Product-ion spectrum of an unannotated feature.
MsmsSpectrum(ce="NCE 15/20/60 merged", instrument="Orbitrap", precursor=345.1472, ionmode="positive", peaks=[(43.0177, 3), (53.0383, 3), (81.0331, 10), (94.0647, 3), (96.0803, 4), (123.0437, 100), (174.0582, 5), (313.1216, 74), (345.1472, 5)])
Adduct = [M+H]+
Precursor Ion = C15H25N2O5S+
Formula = C15H24N2O5S
Smiles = COC1(CNC(=O)c2cc(C)oc2C)CCN(S(C)(=O)=O)CC1
